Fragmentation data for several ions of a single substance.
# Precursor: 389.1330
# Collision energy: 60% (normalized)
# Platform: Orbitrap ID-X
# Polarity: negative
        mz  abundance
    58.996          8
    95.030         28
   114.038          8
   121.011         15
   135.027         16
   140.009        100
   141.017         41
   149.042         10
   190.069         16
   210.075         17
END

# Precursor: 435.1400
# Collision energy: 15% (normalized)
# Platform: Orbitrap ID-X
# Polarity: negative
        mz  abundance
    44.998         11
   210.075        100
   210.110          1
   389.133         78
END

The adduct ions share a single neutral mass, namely 390.1403 from 389.1330 as [M-H]-; 390.1418 from 435.1400 as [M+HCOO]-.
{"formula": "C20H23FN2O3S", "fragments": "from the [M+HCOO]- precursor, 389.133 C20H22FN2O3S-", "name": "N-(3,4-dimethoxyphenyl)-7-(2-fluorophenyl)-1,4-thiazepane-4-carboxamide", "smiles": "COc1ccc(NC(=O)N2CCSC(c3ccccc3F)CC2)cc1OC"}
